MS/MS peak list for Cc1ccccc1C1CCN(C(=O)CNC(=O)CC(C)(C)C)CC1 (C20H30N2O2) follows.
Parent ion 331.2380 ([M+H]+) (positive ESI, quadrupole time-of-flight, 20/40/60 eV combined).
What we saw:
84.0815 8
99.0810 4
156.1022 4
176.1439 100
233.1655 26
331.2384 2
Ion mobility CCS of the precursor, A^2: 193.6
